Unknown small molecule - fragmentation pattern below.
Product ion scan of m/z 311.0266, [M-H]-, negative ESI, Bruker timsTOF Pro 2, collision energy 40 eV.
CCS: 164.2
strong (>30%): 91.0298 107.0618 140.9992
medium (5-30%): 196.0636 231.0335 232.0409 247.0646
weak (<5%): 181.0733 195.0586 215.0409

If [M-H]- is correct, the neutral compound is 311.0266 + 1.0073 = 312.0339 Da.
Of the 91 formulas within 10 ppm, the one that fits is C13H13ClN2O3S (+1.1 ppm, RDBE 8).
Peak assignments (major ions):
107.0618 C6H7N2-, loss of C7H5ClO3S
91.0298 C5H3N2-, loss of C8H9ClO3S
Suggested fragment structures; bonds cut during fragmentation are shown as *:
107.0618 *Nc1cccc(C)n1
91.0298 *Nc1cccc(*)n1
Confirmed: COc1ccc(Cl)cc1S(=O)(=O)Nc1cccc(C)n1 (C13H13ClN2O3S).
